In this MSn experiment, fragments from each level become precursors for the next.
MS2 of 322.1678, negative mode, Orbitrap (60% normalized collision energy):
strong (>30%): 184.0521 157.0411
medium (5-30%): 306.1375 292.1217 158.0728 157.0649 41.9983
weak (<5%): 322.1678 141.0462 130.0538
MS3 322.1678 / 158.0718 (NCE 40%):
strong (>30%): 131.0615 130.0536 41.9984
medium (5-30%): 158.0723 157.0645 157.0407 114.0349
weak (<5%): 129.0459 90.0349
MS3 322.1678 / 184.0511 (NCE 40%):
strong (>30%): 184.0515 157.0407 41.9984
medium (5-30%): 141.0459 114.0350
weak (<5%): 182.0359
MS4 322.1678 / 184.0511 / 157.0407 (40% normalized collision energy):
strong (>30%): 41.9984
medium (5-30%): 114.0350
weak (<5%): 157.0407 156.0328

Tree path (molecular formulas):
C18H20N5O-, minus C9H12N2O gives C9H8N3-
C18H20N5O-, minus C8H14N2 gives C10H6N3O-, minus CHN gives C9H5N2O-
{"adduct": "[M-H]-", "formula": "C18H21N5O", "smiles": "Cn1cc(C(=O)Nc2cccc(-c3cn[nH]c3)c2)c(C(C)(C)C)n1"}
